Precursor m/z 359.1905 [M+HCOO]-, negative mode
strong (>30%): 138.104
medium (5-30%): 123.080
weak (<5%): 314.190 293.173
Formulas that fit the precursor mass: C17H28ClFN2 (-0.7 ppm), C10H22N10O2 (-1.3 ppm), C15H24F2N4O (+1.5 ppm), C12H25F3N4O2 (-2.1 ppm), C8H21F3N10 (+6.4 ppm); 17 CHNOPSFCl formulas within 10 ppm. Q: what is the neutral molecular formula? C15H24F2N4O. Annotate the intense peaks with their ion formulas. 138.104 C7H12N3-. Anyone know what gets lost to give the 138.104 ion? C9H13F2NO3. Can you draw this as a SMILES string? CC(C)c1nn(C)cc1NC(=O)NCCC1CCC(F)(F)C1. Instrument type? Bruker timsTOF Pro 2. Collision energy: 40 eV. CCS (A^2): 191.1.
